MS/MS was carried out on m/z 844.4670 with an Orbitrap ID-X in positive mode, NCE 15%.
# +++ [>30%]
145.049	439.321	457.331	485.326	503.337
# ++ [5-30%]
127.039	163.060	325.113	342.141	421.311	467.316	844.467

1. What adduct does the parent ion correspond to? [M+NH4]+
2. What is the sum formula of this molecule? C42H66O16
3. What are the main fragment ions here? 485.326 C30H45O5+; 457.331 C29H45O4+; 439.321 C29H43O3+
4. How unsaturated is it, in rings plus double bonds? 10
5. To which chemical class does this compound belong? Terpene glycosides
6. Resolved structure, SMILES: CC1CCC2(C(=O)OC3OC(COC4OC(CO)C(O)C(O)C4O)C(O)C(O)C3O)CCC3(C)C(=CCC4C5(C)CCC(O)C(C)(C(=O)O)C5CCC43C)C2C1(C)O
